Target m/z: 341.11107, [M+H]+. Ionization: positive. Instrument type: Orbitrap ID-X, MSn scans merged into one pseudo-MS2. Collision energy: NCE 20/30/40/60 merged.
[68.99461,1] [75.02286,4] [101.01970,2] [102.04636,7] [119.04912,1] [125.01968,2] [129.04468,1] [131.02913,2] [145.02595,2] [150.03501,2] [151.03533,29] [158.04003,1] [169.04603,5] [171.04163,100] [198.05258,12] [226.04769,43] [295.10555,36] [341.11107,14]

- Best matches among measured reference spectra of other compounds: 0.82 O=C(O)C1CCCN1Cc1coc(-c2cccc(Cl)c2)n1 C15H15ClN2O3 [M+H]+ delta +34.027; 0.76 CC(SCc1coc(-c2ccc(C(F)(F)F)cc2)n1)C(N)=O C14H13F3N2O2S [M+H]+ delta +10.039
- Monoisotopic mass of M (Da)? 340.1035
- Proposed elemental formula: C16H15F3N2O3
- Key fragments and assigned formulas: 295.10555 C15H14F3N2O+; 226.04769 C11H7F3NO+; 198.05258 C10H7F3N+; 75.02286 C6H3+
- Groups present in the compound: carboxylic acid, tertiary amine, benzene ring, pyrrolidine, trifluoromethyl
- Structure, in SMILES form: O=C(O)C1CCCN1Cc1coc(-c2ccccc2C(F)(F)F)n1
